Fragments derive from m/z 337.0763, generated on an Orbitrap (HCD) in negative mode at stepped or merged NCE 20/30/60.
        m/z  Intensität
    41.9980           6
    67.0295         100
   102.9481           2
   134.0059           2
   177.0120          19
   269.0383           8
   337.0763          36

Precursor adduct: [M-H]-. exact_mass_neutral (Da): 338.0837. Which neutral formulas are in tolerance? C17H14N4O2S (-0.5 ppm), C18H20Cl2O2 (-1.4 ppm), C13H20Cl2F4O (+2.5 ppm), C19H15ClN2O2 (+4.1 ppm); 48 CHNOPSFCl formulas within 5 ppm. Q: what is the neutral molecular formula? C17H14N4O2S. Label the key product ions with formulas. 269.0383 C14H9N2O2S-, 177.0120 C8H5N2OS-, 67.0295 C3H3N2-, 41.9980 CNO-. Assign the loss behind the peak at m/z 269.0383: C3H4N2. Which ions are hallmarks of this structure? 41.9980 = cyanate. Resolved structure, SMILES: O=C(NCC(c1ccco1)n1cccn1)c1ccc2ncsc2c1.
